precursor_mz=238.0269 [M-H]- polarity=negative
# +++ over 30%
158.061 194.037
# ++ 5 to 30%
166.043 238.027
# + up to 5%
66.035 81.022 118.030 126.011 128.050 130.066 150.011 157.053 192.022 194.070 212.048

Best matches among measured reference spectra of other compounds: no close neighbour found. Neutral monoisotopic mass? 239.0349. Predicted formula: C11H10ClNO3. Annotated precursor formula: C11H9ClNO3-. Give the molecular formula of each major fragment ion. 194.037 C10H9ClNO-, 166.043 C9H9ClN-, 158.061 C10H8NO-, 150.011 C8H5ClN-, 66.035 C4H4N-. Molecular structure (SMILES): O=C(O)c1ccc(Cl)c(N2CCCC2=O)c1. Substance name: 4-chloro-3-(2-oxopyrrolidin-1-yl)benzoic Acid. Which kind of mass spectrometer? Orbitrap ID-X, MSn scans merged into one pseudo-MS2. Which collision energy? stepped or merged NCE 20/30/40/60.
